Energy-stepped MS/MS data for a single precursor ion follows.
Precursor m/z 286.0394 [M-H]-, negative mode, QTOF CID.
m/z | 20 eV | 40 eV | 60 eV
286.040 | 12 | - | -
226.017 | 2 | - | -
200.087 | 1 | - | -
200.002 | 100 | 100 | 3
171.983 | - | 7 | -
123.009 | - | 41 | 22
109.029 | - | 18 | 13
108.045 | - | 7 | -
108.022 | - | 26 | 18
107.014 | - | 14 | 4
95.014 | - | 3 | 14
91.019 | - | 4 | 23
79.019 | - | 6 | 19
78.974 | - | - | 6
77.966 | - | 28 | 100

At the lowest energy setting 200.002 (C7H6NO4S-) is the base peak; at the highest, 77.966 (NO2S-) is.
Fragments: 200.002 C7H6NO4S-, 109.029 C6H5O2-, 108.022 C6H4O2-, 107.014 C6H3O2-, 91.019 C6H3O-, 79.019 C5H3O-, 77.966 NO2S-
Formula: C11H13NO6S
Smiles: CC(CC(=O)O)NS(=O)(=O)c1cccc2c1OCO2
Name: 3-(1,3-dioxaindane-4-sulfonamido)butanoic acid
